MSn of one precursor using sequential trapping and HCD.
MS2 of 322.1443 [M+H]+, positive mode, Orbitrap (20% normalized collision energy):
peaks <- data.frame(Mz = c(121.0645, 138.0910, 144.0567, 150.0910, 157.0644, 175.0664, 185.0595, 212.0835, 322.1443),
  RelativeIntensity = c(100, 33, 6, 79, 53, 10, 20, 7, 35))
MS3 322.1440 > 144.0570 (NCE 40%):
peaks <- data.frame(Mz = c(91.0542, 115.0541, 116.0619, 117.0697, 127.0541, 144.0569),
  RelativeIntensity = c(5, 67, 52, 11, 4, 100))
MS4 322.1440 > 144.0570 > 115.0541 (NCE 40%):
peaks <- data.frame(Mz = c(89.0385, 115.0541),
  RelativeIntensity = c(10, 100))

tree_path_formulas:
C20H20NO3+ -(C10H12NO2)-> C10H8O+ -(CHO)-> C9H7+
formula	C20H19NO3
smiles	c1c(O)cccc1CCNC(=O)COc1ccc2ccccc2c1
